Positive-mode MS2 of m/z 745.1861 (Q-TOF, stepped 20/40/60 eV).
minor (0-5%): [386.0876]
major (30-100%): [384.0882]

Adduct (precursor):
[2M+Na]+
Neutral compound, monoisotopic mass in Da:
361.0984
State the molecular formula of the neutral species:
C18H19NO5S
Q: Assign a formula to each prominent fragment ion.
384.0882 C18H19NNaO5S+
